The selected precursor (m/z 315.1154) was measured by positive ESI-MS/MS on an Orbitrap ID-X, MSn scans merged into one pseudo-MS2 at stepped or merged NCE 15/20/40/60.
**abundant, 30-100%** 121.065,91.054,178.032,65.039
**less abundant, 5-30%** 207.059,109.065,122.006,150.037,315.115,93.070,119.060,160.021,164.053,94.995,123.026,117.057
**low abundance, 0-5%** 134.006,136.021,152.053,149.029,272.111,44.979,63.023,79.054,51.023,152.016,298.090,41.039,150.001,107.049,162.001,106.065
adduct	[M+H]+
candidate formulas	C16H20ClFO3 (-1.2 ppm), C11H21Cl2FN4O (+1.5 ppm), C17H18N2O2S (-2.5 ppm), C8H20FN6O2PS (-2.8 ppm), C9H20ClFN6OS (-3.4 ppm); 26 CHNOPSFCl formulas within 5 ppm
formula	C17H18N2O2S
smiles	c12ccsc1cc(C(=O)NCc1ccccc1OC)n2CC
name	4-ETHYL-N-[(2-METHOXYPHENYL)METHYL]-4H-THIENO[3,2-B]PYRROLE-5-CARBOXAMIDE
